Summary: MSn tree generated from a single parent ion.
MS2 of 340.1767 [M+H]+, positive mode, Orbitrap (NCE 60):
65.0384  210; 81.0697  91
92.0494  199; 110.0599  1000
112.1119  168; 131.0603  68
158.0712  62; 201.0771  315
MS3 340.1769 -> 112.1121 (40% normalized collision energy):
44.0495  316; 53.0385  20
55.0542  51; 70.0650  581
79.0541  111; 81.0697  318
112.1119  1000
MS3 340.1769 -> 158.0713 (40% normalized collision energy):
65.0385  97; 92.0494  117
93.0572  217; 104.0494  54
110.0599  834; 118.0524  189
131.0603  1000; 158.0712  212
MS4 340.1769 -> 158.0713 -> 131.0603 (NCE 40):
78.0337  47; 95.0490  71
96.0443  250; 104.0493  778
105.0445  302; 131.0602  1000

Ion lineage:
C18H22N5O2+ -(C11H8N4O2)-> C7H14N+
C18H22N5O2+ -(C9H14N2O2)-> C9H8N3+ -(CHN)-> C8H7N2+
{"formula": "C18H21N5O2", "smiles": "CN1C(=O)N(c2ccnn2Cc2ccccn2)C(=O)C12CCCCC2"}
